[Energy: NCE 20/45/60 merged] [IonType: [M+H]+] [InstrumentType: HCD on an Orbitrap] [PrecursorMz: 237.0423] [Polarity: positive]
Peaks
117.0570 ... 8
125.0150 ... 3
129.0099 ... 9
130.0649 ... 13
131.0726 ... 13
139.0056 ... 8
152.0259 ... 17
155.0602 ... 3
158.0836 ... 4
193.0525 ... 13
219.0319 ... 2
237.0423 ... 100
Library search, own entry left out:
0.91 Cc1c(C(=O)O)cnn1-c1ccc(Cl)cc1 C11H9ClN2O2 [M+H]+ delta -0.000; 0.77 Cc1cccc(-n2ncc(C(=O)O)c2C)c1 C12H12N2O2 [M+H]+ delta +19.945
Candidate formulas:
C11H9ClN2O2 (-1.0 ppm), C9H5FN4O3 (+1.9 ppm), C7H7F3N4S (+2.8 ppm); 11 CHNOPSFCl formulas within 5 ppm
Proposed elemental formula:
C11H9ClN2O2
Write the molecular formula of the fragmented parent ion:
C11H10ClN2O2+
Annotate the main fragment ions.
193.0525 C10H10ClN2+, 158.0836 C10H10N2+, 125.0150 C7H6Cl+
Which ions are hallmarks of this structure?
125.0150 = chlorobenzyl
2D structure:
Cc1c(C(=O)O)cnn1-c1cccc(Cl)c1
